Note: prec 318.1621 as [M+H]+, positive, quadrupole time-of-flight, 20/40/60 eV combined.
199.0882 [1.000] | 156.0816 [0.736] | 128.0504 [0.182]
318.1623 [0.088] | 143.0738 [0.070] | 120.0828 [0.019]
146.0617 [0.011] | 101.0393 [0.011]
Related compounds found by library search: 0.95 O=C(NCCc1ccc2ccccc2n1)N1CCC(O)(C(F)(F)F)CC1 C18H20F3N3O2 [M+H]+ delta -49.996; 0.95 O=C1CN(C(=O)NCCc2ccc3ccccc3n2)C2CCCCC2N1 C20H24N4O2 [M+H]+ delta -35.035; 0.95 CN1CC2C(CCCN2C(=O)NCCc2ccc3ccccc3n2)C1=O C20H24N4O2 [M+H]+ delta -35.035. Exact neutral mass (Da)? 317.1540. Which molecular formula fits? C17H20FN3O2. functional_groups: alcohol, urea, benzene ring, pyridine, pyrrolidine. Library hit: 4-fluoro-2-(hydroxymethyl)-N-[2-(quinolin-2-yl)ethyl]pyrrolidine-1-carboxamide. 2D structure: O=C(NCCc1ccc2ccccc2n1)N1CC(F)CC1CO.
